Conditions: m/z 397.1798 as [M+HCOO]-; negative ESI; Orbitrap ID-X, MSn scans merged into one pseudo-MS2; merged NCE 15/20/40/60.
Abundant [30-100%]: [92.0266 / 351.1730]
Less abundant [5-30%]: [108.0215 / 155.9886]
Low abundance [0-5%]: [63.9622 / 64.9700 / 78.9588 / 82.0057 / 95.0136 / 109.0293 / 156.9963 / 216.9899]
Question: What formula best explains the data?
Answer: C18H28N2O3S
Question: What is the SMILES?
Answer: CC1CCN(CCC2CCCN2S(=O)(=O)c2cccc(O)c2)CC1
